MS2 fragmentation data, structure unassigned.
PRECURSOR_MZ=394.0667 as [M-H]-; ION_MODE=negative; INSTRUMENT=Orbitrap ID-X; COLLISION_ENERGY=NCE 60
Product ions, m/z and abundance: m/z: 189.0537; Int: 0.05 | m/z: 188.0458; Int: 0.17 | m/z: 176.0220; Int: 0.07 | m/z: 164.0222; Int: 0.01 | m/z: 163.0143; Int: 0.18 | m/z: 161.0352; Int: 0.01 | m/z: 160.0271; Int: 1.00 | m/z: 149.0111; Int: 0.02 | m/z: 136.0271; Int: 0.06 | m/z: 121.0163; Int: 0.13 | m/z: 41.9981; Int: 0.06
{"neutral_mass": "395.0751", "precursor_ion": "C17H14F2N3O4S-", "diagnostic_ions": "41.9981 = cyanate", "formula": "C17H15F2N3O4S", "smiles": "CC(c1cc(F)ccc1F)N(C)S(=O)(=O)c1ccc2[nH]c(=O)[nH]c(=O)c2c1", "name": "N-[1-(2,5-difluorophenyl)ethyl]-N-methyl-2,4-dioxo-1,2,3,4-tetrahydroquinazoline-6-sulfonamide"}
